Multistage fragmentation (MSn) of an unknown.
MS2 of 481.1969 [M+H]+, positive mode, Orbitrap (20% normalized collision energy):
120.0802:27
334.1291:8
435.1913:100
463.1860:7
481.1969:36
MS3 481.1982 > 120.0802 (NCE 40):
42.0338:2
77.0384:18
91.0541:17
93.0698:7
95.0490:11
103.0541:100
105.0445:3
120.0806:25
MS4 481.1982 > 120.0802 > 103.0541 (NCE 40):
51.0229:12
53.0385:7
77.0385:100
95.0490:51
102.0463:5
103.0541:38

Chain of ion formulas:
C26H29N2O7+ -(C18H19NO7)-> C8H10N+ -(H3N)-> C8H7+
formula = C26H28N2O7
smiles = CC(=O)N1CCC2(CC1)CC(=O)c1ccc(OCC(=O)NC(Cc3ccccc3)C(=O)O)cc1O2
